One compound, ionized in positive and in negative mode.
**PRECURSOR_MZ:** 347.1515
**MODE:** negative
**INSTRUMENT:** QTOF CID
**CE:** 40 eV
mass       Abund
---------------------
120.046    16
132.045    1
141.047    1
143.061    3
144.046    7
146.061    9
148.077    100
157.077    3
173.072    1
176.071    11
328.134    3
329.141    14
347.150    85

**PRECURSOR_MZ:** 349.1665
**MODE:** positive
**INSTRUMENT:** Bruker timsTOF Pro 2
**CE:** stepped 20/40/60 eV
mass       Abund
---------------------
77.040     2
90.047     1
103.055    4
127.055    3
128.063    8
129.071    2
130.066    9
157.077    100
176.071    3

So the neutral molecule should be 348.1588 from 347.1515 as [M-H]-, 348.1592 from 349.1665 as [M+H]+.
Q: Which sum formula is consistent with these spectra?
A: C20H20N4O2
Q: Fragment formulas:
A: from the [M-H]- precursor, 329.141 C20H17N4O-, 176.071 C10H10NO2-, 148.077 C9H10NO-, 146.061 C9H8NO-, 120.046 C7H6NO-
Q: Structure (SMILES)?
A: O=C(NCc1ccc(-n2cccn2)cc1)c1cc2c([nH]c1=O)CCCC2
